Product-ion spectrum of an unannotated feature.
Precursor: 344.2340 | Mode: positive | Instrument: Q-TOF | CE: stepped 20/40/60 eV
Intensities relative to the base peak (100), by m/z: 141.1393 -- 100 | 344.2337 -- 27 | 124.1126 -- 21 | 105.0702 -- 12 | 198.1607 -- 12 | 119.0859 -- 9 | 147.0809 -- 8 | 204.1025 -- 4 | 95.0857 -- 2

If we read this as [M+H]+, the neutral should be 344.2340 - 1.0073 = 343.2267 Da.
Note: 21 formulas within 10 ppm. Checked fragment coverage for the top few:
C17H30FN3O3 -1.2 ppm, 93%
C20H29N3O2 +2.2 ppm, 100%
C15H30ClN7 +4.7 ppm, 93%
C13H26FN9O +6.7 ppm, 98%
C17H33N3O2S -7.6 ppm, 93%
Best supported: C20H29N3O2, mass error +2.2 ppm, RDBE 8.
Given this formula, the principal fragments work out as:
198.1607 C10H20N3O+, loss of C10H10O
141.1393 C8H17N2+, loss of C12H13NO2
124.1126 C8H14N+, loss of C12H16N2O2
119.0859 C9H11+, loss of C11H19N3O2
105.0702 C8H9+, loss of C12H21N3O2
The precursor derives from N-(2-{2,8-diazaspiro[4.5]decan-8-yl}-2-oxoethyl)-3-(4-methylphenyl)propanamide (C20H29N3O2), SMILES Cc1ccc(CCC(=O)NCC(=O)N2CCC3(CCNC3)CC2)cc1.
